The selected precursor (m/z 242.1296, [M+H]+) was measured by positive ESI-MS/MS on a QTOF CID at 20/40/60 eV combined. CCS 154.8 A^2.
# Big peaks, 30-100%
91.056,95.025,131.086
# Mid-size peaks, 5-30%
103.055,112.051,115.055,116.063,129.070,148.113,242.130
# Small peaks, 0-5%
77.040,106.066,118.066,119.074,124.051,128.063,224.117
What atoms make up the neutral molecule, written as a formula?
C14H15N3O
Proposed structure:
O=C(NCC1(c2ccccc2)CC1)c1cc[nH]n1
